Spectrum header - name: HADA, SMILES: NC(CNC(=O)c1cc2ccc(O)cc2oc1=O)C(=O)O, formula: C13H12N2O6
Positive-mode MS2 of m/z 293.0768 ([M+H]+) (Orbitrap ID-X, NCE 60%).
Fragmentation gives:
59.060 3
88.039 3
89.039 3
105.034 21
144.045 3
161.024 6
173.071 3
175.039 20
188.035 12
189.019 13
201.066 5
202.050 6
207.029 100
229.061 13
